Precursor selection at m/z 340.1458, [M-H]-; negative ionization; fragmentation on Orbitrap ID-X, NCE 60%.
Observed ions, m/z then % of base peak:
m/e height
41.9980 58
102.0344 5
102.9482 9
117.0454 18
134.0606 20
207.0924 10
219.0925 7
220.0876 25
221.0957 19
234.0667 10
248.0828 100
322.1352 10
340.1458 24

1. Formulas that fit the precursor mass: C14H21ClFN7 (-0.1 ppm), C22H19N3O (+0.8 ppm), C12H28N3O4PS (-2.2 ppm), C12H25F2N5S2 (+3.3 ppm), C17H19F4N3 (+4.6 ppm); 24 CHNOPSFCl formulas within 5 ppm
2. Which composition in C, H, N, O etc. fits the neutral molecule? C22H19N3O
3. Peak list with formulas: 322.1352 C22H16N3-, 248.0828 C15H10N3O-, 234.0667 C14H8N3O-, 221.0957 C14H11N3-, 220.0876 C14H10N3-, 207.0924 C14H11N2-, 134.0606 C8H8NO-, 41.9980 CNO-
4. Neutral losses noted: H2O (water) to 322.1352
5. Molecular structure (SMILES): Cc1cccc(C(=O)Nc2c(-c3ccccc3)nc3cc(C)ccn23)c1
